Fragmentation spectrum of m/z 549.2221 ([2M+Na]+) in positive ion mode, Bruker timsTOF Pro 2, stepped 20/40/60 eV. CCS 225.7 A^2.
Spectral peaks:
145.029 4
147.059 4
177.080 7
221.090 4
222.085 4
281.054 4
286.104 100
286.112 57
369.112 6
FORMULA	C14H17NO4
SMILES	COC(=O)c1ccc(C)c(NC(=O)C2CCCO2)c1
